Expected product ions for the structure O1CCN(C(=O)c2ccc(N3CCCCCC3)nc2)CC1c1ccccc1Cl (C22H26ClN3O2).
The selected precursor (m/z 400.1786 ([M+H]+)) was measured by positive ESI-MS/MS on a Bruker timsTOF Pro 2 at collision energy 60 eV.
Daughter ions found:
```text
<peak mz="78.034" i="0.21"/> <C5H4N+>
<peak mz="106.029" i="0.41"/> <C6H4NO+>
<peak mz="121.040" i="0.79"/> <C6H5N2O+>
<peak mz="123.056" i="0.49"/>
<peak mz="133.040" i="0.13"/> <C7H5N2O+>
<peak mz="135.056" i="1.00"/> <C7H7N2O+>
<peak mz="147.056" i="0.16"/> <C8H7N2O+>
<peak mz="149.072" i="0.11"/> <C8H9N2O+>
<peak mz="161.072" i="0.21"/> <C9H9N2O+>
<peak mz="203.119" i="0.23"/>
<peak mz="205.134" i="0.43"/> <C12H17N2O+>
<peak mz="318.102" i="0.21"/>
<peak mz="330.101" i="0.53"/> <C17H17ClN3O2+>
<peak mz="344.117" i="0.13"/> <C18H19ClN3O2+>
<peak mz="398.164" i="0.14"/>
<peak mz="400.180" i="0.19"/> <C22H27ClN3O2+>
```
